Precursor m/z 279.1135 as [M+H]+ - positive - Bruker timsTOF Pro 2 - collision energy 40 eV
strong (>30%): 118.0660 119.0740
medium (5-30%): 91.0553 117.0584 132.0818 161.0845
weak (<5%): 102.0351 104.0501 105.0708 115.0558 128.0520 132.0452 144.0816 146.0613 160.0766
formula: C17H14N2O2
smiles: N#Cc1ccc(OCC(=O)N2CCc3ccccc32)cc1
name: 4-[2-(2,3-dihydro-1H-indol-1-yl)-2-oxoethoxy]benzonitrile
